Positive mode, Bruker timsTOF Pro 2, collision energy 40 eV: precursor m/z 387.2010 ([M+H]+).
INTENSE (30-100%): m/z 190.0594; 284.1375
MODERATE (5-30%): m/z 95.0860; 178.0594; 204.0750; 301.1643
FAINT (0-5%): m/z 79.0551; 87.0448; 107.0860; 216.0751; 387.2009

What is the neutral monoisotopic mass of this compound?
386.1930
Formula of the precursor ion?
C18H26F3N4O2+
MS2 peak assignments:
301.1643 C14H20F3N4+, 284.1375 C14H17F3N3+, 204.0750 C8H9F3N3+, 190.0594 C7H7F3N3+, 178.0594 C6H7F3N3+, 107.0860 C8H11+, 95.0860 C7H11+, 87.0448 C4H7O2+
The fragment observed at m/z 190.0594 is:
C7H7F3N3+
What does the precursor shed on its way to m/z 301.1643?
C4H6O2
What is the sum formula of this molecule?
C18H25F3N4O2
How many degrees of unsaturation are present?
7
Substructures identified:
amide; methoxy; aniline nitrogen; pyrrolidine; pyrimidine; trifluoromethyl
Which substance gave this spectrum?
3-methoxy-N-{2-[4-methyl-6-(trifluoromethyl)pyrimidin-2-yl]-octahydro-1H-isoindol-5-yl}propanamide
Can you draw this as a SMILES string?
COCCC(=O)NC1CCC2CN(c3nc(C)cc(C(F)(F)F)n3)CC2C1
